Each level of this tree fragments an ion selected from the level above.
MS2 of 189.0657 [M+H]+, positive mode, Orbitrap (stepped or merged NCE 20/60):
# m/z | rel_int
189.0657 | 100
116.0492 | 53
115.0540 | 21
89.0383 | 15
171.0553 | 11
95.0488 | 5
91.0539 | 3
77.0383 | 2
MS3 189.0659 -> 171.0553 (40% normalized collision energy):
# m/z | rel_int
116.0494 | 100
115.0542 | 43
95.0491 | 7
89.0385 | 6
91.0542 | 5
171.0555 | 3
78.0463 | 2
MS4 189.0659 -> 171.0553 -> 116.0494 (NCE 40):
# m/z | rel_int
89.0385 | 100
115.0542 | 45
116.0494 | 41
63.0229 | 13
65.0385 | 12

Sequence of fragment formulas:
C10H9N2O2+ -(H2O)-> C10H7N2O+ -(C2HNO)-> C8H6N+
MolecularFormula:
C10H8N2O2
Which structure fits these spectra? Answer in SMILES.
c1ccccc1-c1cc(C(=O)O)[nH]n1
